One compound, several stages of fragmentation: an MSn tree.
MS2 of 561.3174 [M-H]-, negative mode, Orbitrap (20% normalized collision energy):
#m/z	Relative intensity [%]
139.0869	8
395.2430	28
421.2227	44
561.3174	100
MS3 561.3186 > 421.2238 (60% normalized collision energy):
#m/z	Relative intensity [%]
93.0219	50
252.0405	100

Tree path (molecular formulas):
C31H41N6O4- -(C7H12N2O)-> C24H29N4O3-
FORMULA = C31H42N6O4
SMILES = CCN1C(C)(C)CC(Oc2ccc(C(=O)Nc3ccc(NC(=O)Nc4cc(C(C)(C)C)on4)cc3)nc2)CC1(C)C
